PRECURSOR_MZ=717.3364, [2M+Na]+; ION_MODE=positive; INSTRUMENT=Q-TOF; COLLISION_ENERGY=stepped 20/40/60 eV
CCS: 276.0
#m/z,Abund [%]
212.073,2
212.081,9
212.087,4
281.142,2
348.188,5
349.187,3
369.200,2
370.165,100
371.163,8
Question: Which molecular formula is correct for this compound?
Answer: C20H21N5O
Question: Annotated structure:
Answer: O=C(c1ccc(-c2nc(C3CC3)n[nH]2)cc1)N1CCCC1c1ccc[nH]1
